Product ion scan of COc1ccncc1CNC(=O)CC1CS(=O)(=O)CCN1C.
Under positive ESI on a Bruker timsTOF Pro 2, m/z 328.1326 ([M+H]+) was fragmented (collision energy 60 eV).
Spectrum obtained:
m/e,int
65.038,0.11
82.065,0.61
84.081,0.33
92.050,0.67
93.057,0.16
94.066,0.17
106.065,1.00
108.045,0.33
110.060,0.24
120.011,0.33
122.060,0.55
123.056,0.25
137.071,0.26
148.043,0.93
149.071,0.18
163.087,0.13
CCS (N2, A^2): 168.8
